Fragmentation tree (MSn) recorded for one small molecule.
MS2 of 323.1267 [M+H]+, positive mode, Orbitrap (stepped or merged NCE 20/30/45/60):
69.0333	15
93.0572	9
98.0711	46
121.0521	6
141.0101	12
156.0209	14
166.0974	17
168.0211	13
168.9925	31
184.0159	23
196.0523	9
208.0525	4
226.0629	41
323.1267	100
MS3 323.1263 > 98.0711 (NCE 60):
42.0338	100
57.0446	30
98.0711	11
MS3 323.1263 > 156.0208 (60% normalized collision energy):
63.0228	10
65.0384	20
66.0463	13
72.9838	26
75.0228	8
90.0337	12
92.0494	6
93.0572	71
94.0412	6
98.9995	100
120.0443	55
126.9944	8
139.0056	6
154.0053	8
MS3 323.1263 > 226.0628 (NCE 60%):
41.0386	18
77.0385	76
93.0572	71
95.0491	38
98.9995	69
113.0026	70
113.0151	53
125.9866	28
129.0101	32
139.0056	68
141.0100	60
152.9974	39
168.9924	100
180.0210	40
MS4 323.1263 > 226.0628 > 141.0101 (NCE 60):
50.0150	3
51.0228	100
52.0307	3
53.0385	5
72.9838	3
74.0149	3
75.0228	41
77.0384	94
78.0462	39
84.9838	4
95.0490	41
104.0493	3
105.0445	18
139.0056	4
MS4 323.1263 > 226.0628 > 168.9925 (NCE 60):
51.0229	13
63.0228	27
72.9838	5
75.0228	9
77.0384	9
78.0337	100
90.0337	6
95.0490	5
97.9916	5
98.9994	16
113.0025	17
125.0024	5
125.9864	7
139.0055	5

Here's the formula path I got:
C15H20ClN4O2+ -(C11H12ClNO2)-> C4H8N3+
C15H20ClN4O2+ -(C8H13N3O)-> C7H7ClNO+
C15H20ClN4O2+ -(C4H7N3)-> C11H13ClNO2+ -(C4H7NO)-> C7H6ClO+
C15H20ClN4O2+ -(C4H7N3)-> C11H13ClNO2+ -(C4H9)-> C7H4ClNO2+
- Chemical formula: C15H19ClN4O2
- Can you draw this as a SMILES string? c1c(Cl)ccc(OC)c1NC(=O)C(C)Cn1nc(C)nc1C
